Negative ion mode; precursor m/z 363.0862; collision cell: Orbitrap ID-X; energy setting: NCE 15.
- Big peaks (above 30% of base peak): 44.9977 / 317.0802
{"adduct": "[M+HCOO]-", "candidate_formulas": "C15H15ClN4O2 (-1.1 ppm), C9H16F2N2O8 (+1.7 ppm), C7H17Cl2FN8O (-2.0 ppm); 38 CHNOPSFCl formulas within 5 ppm", "formula": "C15H15ClN4O2", "precursor_ion": "C16H16ClN4O4-", "fragments": "317.0802 C15H14ClN4O2-", "groups": "methoxy, benzene ring, furan, aryl chloride", "smiles": "COc1ccc(-c2ccc(CNc3n[nH]c(C)n3)o2)cc1Cl", "name": "N-{[5-(3-chloro-4-methoxyphenyl)-2-furyl]methyl}-N-(5-methyl-1H-1,2,4-triazol-3-yl)amine"}
